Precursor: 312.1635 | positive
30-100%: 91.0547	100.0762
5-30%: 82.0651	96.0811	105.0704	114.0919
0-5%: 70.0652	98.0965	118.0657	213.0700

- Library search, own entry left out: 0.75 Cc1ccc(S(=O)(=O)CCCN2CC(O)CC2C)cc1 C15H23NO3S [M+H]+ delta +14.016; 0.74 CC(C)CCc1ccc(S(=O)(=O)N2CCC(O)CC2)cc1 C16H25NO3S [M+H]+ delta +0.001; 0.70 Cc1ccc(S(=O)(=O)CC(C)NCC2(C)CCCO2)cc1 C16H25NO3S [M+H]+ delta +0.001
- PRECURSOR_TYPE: [M+H]+
- Possible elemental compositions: C16H25NO3S (+2.3 ppm), C9H22FN7O2S (+7.2 ppm), C16H22FNO4 (+9.4 ppm); 23 CHNOPSFCl formulas within 10 ppm
- Formula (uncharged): C16H25NO3S
- Precursor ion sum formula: C16H26NO3S+
- Annotated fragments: 114.0919 C6H12NO+; 100.0762 C5H10NO+; 96.0811 C6H10N+
- Enter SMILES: CC1CC(O)CCN1S(=O)(=O)c1ccccc1C(C)(C)C
- MS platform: Bruker timsTOF Pro 2
- CE: 40 eV
- Collision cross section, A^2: 166.6
